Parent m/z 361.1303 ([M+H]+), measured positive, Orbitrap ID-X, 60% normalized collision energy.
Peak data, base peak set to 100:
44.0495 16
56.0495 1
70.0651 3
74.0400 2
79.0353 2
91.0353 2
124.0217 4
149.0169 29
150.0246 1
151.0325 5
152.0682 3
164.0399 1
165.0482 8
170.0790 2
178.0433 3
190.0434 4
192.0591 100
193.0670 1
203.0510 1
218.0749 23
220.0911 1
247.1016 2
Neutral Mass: 360.1232
Precursor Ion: C15H20F3N4OS+
Fragments: 218.0749 C11H12N3S+; 192.0591 C9H10N3S+; 190.0434 C9H8N3S+; 178.0433 C8H8N3S+; 151.0325 C7H7N2S+; 149.0169 C7H5N2S+; 70.0651 C4H8N+; 44.0495 C2H6N+
Formula: C15H19F3N4OS
Rdbe: 7
Groups: alcohol; tertiary amine; aniline nitrogen; piperazine; thiophene; pyrimidine; trifluoromethyl
Smiles: OC(C)(CN1CCN(c2ncnc3sc(C)cc23)CC1)C(F)(F)F
